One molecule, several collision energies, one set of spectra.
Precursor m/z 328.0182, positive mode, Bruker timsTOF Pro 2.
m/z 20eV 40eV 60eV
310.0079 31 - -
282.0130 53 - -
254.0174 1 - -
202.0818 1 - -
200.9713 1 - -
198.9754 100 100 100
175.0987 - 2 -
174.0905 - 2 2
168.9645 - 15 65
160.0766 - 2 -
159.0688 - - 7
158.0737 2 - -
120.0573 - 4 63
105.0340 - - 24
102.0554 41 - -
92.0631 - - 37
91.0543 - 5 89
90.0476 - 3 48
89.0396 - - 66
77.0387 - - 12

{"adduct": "[M+H]+", "fragments": "310.0079 C13H13BrNO3+; 282.0130 C12H13BrNO2+; 198.9754 C8H8BrO+; 168.9645 C7H6Br+; 120.0573 C8H8O+; 105.0340 C7H5O+; 102.0554 C4H8NO2+; 92.0631 C7H8+", "formula": "C13H14BrNO4", "name": "1-[2-(2-bromo-5-methoxyphenyl)acetamido]cyclopropane-1-carboxylic acid", "smiles": "COc1ccc(Br)c(CC(=O)NC2(C(=O)O)CC2)c1"}
